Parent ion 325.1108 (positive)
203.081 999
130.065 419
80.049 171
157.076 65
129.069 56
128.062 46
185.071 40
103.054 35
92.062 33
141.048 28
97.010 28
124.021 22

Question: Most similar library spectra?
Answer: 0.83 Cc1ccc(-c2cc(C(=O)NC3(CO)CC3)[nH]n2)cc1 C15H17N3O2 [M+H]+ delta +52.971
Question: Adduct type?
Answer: [M+H]+
Question: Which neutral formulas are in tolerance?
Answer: C11H19Cl2FN6 (+0.9 ppm), C11H18ClF5N2O (+2.3 ppm), C17H16N4OS (-3.0 ppm), C17H13FN4O2 (+3.9 ppm), C9H14F6N4O2 (+4.4 ppm); 33 CHNOPSFCl formulas within 5 ppm
Question: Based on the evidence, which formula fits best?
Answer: C17H16N4OS
Question: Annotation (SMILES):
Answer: Cc1ccc(-c2cc(C(=O)NN=Cc3sccc3C)[nH]n2)cc1
Question: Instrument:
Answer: Orbitrap ID-X
Question: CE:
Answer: NCE 60%
